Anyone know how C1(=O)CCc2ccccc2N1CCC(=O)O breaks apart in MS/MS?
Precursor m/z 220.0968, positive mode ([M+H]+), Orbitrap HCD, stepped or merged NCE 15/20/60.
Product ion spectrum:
strong (30-100%): 160.0753 [C10H10NO+]; 132.0805 [C9H10N+]; 202.0860 [C12H12NO2+]. medium (5-30%): 117.0571 [C8H7N+]; 220.0966 [C12H14NO3+]; 55.0176 [C3H3O+]; 115.0540 [C9H7+]; 130.0649 [C9H8N+]; 148.0754 [C9H10NO+]. weak (0-5%): 105.0696 [C8H9+]; 106.0649 [C7H8N+]; 131.0728 [C9H9N+].
